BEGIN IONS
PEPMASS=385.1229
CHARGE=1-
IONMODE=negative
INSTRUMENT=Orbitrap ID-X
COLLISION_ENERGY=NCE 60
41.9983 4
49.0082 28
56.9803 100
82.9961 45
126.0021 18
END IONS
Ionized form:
[M-H]-
So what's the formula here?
C20H22N2O4S
Assign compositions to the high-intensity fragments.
126.0021 C5H4NOS-, 82.9961 C4H3S-, 41.9983 CNO-
Translate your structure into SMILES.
O=C(O)c1ccc(C(=O)NC2CCN(C(=O)CCc3ccccc3)CC2)s1
What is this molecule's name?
5-{[1-(3-phenylpropanoyl)piperidin-4-yl]carbamoyl}thiophene-2-carboxylic acid
